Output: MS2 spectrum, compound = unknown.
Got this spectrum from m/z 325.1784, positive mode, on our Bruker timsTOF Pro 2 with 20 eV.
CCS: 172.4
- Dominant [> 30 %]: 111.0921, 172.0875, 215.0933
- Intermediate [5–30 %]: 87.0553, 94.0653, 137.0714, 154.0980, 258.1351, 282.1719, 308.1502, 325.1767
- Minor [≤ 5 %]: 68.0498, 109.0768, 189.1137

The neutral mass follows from [M+H]+ as 325.1784 - 1.0073 = 324.1711 Da.
32 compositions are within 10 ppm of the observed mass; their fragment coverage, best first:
C17H20N6O +3.9 ppm, 100%
C16H24N2O5 +8.0 ppm, 100%
C9H24N8O3S +5.9 ppm, 91%
C14H21FN6O2 +0.4 ppm, 85%
Coverage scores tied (C17H20N6O, C16H24N2O5); formula set to C17H20N6O (+3.9 ppm, RDBE 11).
Annotated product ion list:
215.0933 C11H11N4O+, loss of C6H10N2
172.0875 C10H10N3+, loss of C7H11N3O
154.0980 C7H12N3O+, loss of C10H9N3
137.0714 C7H9N2O+, loss of C10H12N4
111.0921 C6H11N2+, loss of C11H10N4O
94.0653 C6H8N+, loss of C11H13N5O
87.0553 C3H7N2O+, loss of C14H14N4
We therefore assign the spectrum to c1ccc(-n2cncn2)cc1C(C)NC(=O)NCCn1cccc1, a compound of formula C17H20N6O.
